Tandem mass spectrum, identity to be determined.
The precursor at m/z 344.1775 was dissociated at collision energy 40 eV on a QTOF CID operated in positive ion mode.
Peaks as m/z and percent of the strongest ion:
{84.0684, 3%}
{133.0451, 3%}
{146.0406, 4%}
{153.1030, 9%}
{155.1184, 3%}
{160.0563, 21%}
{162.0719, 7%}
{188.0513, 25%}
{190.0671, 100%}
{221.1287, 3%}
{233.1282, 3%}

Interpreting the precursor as [M+H]+ gives M = 344.1775 - 1.0073, i.e. 343.1702 Da.
10 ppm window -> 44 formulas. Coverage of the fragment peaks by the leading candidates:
C10H24F2N7O2P +1.5 ppm, 81%
C19H22FN3O2 +1.8 ppm, 98%
C9H20F3N9O2 +3.0 ppm, 83%
C9H23F2N9OS -3.5 ppm, 81%
C12H19F2N9O +6.3 ppm, 84%
best_formula=C19H22FN3O2 ppm_error=+1.8 rdbe=10
Fragments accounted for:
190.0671 C11H9FNO+, loss of C8H14N2O
188.0513 C11H7FNO+, loss of C8H16N2O
162.0719 C10H9FN+, loss of C9H14N2O2
160.0563 C10H7FN+, loss of C9H16N2O2
146.0406 C9H5FN+, loss of C10H18N2O2
The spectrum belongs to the C19H22FN3O2 compound Cc1nc2cc(F)ccc2cc1C(=O)N1CCN(C2CCOC2)CC1.
